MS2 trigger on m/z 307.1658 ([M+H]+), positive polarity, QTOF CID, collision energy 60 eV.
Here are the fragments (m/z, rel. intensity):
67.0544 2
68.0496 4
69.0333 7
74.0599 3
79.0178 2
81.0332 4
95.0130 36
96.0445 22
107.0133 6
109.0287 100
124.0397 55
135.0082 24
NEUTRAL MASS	306.1580
PRECURSOR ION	C16H23N2O4+
FRAGMENTS	135.0082 C7H3O3+, 124.0397 C6H6NO2+, 109.0287 C6H5O2+, 96.0445 C5H6NO+, 95.0130 C5H3O2+
FORMULA	C16H22N2O4
RDBE	7
GROUPS	amide; furan
SMILES	NC(=O)Cc1occc1C(=O)N1CCOCC(C2CCC2)C1
